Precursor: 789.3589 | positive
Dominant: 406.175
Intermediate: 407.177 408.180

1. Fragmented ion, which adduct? [2M+Na]+
2. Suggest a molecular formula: C21H25N3O4
3. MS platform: Bruker timsTOF Pro 2
4. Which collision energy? 20 eV
5. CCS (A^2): 283.9
